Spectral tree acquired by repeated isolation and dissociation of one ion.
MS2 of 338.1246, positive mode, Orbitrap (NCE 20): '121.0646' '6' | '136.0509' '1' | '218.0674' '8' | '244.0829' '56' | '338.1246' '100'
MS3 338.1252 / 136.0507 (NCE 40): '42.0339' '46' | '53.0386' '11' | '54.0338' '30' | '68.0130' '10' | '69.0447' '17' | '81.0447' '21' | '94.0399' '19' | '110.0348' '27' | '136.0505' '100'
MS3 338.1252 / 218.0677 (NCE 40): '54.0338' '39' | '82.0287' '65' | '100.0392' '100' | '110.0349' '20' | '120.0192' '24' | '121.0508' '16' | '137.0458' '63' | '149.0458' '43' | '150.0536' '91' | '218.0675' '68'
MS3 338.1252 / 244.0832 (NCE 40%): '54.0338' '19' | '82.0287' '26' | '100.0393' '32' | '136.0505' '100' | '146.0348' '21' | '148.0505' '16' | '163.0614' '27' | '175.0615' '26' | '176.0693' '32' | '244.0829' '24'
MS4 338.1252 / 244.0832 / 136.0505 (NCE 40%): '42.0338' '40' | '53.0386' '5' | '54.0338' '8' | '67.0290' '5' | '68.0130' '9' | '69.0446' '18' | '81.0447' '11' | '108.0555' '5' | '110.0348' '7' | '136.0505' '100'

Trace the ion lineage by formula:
C17H16N5O3+, minus C8H8O gives C9H8N5O2+
C17H16N5O3+, minus C6H6O gives C11H10N5O2+
Adduct	[M+H]+
Formula	C17H15N5O3
Smiles	O=c1c2cnn(CCOc3ccccc3)c2ncn1Cc1ccon1
